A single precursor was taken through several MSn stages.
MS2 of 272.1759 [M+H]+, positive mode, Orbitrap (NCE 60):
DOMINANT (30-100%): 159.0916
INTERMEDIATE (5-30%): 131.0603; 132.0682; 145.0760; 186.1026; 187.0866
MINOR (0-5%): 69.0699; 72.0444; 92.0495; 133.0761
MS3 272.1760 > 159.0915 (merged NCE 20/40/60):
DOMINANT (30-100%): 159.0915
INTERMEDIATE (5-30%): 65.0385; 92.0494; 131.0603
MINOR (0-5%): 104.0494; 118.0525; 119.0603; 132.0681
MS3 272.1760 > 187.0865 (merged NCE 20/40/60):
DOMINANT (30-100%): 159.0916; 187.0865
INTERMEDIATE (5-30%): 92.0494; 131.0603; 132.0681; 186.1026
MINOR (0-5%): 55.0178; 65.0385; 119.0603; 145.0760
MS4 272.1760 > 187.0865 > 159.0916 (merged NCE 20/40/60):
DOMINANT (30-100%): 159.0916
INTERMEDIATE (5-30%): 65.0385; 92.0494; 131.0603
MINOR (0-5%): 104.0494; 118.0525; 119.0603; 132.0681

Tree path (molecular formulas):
C16H22N3O+ -(C6H11NO)-> C10H11N2+
C16H22N3O+ -(C5H11N)-> C11H11N2O+ -(CO)-> C10H11N2+
Formula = C16H21N3O
Smiles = O=C(CCCc1nc2ccccc2[nH]1)NC1CCCC1
